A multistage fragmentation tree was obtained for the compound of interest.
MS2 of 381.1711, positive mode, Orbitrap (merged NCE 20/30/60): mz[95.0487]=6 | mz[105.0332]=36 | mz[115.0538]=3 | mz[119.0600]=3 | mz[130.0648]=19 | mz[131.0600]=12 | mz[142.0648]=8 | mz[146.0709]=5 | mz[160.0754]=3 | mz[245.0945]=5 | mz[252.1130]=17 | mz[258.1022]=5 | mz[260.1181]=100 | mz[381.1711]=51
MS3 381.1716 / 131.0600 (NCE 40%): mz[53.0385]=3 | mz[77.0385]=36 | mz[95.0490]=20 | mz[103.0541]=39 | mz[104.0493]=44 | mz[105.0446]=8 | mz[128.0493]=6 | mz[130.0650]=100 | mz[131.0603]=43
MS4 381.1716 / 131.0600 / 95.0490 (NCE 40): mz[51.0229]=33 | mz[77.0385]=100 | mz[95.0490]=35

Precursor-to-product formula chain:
C24H21N4O+, minus C16H14N2O gives C8H7N2+
What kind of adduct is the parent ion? [M+H]+. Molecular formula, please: C24H20N4O. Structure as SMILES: O=C(NC(Cc1c[nH]c2ccccc12)c1nc2ccccc2[nH]1)c1ccccc1.
